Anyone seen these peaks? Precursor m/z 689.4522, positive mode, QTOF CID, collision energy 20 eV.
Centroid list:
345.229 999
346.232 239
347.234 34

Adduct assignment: [2M+H]+
Q: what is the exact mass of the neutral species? 344.2212
Give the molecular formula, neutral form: C19H28N4O2
Elemental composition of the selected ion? C38H57N8O4+
